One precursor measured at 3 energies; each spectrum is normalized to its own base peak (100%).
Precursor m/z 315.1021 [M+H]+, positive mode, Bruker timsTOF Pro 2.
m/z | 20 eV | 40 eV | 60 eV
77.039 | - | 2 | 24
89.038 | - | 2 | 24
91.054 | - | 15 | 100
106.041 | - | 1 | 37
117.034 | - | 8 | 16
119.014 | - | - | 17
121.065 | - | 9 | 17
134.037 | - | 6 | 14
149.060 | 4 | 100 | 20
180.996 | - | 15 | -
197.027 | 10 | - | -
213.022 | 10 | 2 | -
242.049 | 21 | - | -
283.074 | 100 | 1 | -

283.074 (C12H15N2O4S+) rules the low-energy spectrum, and 91.054 (C7H7+) rules the high-energy one.
1. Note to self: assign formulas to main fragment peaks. 283.074 C12H15N2O4S+, 242.049 C10H12NO4S+, 213.022 C9H9O4S+, 180.996 C8H5O3S+, 149.060 C9H9O2+, 134.037 C8H6O2+, 121.065 C8H9O+, 117.034 C8H5O+
2. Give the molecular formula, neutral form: C13H18N2O5S
3. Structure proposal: CNC(=O)CCNS(=O)(=O)c1cccc(C(=O)OC)c1C
